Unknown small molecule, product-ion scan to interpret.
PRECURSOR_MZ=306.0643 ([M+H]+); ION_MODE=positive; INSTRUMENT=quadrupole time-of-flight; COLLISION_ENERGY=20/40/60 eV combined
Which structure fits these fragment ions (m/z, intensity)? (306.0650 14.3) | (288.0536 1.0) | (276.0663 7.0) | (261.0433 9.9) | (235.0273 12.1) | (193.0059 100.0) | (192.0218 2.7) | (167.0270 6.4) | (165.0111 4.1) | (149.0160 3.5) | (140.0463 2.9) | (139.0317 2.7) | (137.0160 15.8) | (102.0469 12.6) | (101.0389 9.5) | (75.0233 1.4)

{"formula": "C14H12ClN3O3", "rdbe": "10", "smiles": "CCc1nonc1NC(=O)c1oc2ccc(Cl)cc2c1C"}
